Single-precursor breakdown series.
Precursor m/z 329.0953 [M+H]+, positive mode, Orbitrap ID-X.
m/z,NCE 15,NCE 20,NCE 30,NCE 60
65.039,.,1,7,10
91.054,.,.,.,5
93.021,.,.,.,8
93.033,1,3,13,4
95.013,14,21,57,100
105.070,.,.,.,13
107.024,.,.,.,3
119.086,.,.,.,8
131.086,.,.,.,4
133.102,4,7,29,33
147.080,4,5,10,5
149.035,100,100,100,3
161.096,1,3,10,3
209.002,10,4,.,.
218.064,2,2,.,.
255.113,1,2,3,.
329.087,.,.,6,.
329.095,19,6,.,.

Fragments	161.096 C11H13O+; 147.080 C10H11O+; 133.102 C10H13+; 105.070 C8H9+
Formula	C17H16N2O3S
Smiles	Cc1cc(C)c(C(=O)CSc2nnc(-c3ccco3)o2)c(C)c1
